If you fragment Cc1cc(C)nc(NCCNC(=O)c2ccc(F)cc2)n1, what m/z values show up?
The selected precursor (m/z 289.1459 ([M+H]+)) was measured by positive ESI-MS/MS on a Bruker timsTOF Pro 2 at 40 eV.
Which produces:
mass:95.030, relInt:19; mass:107.062, relInt:3; mass:123.025, relInt:100; mass:124.088, relInt:16; mass:150.104, relInt:20;
mass:166.067, relInt:35; mass:271.136, relInt:6
Collision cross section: 166.1
